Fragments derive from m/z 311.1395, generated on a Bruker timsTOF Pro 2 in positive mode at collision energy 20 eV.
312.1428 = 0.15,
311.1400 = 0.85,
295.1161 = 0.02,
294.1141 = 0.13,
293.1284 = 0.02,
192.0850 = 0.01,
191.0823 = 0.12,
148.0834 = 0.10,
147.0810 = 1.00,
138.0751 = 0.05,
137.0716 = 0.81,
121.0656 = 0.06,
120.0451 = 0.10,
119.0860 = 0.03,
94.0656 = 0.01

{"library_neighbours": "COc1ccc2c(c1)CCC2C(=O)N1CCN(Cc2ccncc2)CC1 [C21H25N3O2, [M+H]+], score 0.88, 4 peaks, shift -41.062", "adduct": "[M+H]+", "formula": "C18H18N2O3", "smiles": "Cc1ccc2c(c1)CCC(C(=O)Nc1ccc(C(N)=O)cc1)O2"}
